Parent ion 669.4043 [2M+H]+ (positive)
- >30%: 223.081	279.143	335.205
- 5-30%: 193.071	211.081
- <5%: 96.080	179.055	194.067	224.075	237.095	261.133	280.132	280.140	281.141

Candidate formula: C15H25F3N4O. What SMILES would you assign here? CC(C)Cn1c(CC(F)(F)F)nnc1N1CCOC(C(C)C)C1. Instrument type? Bruker timsTOF Pro 2. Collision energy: 60 eV. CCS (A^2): 258.5.
